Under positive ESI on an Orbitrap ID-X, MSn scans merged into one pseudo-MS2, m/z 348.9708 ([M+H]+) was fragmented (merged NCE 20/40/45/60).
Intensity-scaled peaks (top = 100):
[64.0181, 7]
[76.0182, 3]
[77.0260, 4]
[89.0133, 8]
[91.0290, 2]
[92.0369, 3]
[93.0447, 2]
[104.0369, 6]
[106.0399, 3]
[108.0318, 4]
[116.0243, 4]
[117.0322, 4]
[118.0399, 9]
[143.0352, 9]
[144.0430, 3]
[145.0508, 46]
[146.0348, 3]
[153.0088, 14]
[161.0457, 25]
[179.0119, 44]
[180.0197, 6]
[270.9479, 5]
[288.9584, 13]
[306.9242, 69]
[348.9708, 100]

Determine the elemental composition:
C10H10ClIN4
Elucidated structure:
c1(Cl)nccc(-c2cn(C(C)C)nc2I)n1
